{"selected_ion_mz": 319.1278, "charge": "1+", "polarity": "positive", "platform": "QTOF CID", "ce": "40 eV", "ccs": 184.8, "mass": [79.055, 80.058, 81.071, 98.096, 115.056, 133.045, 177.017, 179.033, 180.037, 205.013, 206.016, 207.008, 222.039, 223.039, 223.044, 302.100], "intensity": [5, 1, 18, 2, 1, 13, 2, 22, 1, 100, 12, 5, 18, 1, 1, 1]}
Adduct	[M+H]+
Formula	C17H19FN2OS
Smiles	NC1CCC(NC(=O)c2cc(-c3ccc(F)cc3)cs2)CC1
